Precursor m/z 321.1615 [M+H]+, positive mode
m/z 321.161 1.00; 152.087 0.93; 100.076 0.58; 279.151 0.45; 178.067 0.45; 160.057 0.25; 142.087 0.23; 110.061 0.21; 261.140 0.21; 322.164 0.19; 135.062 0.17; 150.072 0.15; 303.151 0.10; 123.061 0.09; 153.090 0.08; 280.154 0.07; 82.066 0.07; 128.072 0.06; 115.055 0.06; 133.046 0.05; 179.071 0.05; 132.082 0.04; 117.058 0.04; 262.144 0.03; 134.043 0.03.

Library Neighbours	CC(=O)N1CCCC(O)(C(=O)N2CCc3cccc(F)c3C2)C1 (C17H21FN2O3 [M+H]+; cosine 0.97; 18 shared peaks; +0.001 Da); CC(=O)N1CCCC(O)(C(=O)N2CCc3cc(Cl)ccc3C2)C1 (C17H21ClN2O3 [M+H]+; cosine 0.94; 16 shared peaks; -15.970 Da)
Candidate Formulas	C17H21FN2O3 (+1.9 ppm), C17H24N2O2S (-5.1 ppm), C10H24N8S2 (-7.2 ppm); 33 CHNOPSFCl formulas within 10 ppm
Formula	C17H21FN2O3
Fragments	279.151 C15H20FN2O2+, 178.067 C10H9FNO+, 160.057 C10H7FN+, 152.087 C9H11FN+, 100.076 C5H10NO+
Smiles	CC(=O)N1CCCC(O)(C(=O)N2CCc3cc(F)ccc3C2)C1
Instrument	Bruker timsTOF Pro 2
Collision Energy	20/40/60 eV combined
Ccs	172.6
